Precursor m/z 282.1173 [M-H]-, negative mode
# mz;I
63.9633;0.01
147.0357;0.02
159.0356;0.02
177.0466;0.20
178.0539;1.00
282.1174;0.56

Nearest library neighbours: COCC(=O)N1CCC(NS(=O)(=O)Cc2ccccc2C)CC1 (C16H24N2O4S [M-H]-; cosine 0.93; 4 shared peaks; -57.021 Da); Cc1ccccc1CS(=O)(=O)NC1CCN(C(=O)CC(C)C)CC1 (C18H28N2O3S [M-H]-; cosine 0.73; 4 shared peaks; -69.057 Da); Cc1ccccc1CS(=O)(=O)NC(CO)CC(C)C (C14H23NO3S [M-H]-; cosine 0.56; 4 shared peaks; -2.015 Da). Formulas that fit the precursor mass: C14H21NO3S (+1.3 ppm), C14H19ClFN3 (-2.0 ppm), C13H24Cl2FN (-8.5 ppm); 20 CHNOPSFCl formulas within 10 ppm. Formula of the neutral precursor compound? C14H21NO3S. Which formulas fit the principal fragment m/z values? 178.0539 C6H12NO3S-; 177.0466 C6H11NO3S-. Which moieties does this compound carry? methoxy, sulfonamide, benzene ring. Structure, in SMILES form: COC1CCC(NS(=O)(=O)Cc2ccccc2C)C1. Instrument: Bruker timsTOF Pro 2. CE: 20 eV. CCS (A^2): 167.1.
